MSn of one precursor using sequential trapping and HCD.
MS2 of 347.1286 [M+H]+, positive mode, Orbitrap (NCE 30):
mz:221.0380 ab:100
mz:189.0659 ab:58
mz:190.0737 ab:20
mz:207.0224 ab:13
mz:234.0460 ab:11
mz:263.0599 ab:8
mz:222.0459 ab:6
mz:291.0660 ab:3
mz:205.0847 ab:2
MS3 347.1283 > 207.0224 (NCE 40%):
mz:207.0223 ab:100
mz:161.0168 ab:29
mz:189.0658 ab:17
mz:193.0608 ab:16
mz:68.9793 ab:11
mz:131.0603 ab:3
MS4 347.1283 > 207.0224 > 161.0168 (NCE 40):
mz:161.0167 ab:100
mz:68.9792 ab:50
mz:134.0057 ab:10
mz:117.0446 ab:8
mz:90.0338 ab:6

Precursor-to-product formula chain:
C15H19N6O2S+ -(C6H12N4)-> C9H7N2O2S+ -(CH2O2)-> C8H5N2S+
Question: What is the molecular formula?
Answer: C15H18N6O2S
Question: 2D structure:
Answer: COC(=O)c1cccn2cc(CSc3nnnn3C(C)(C)C)nc12
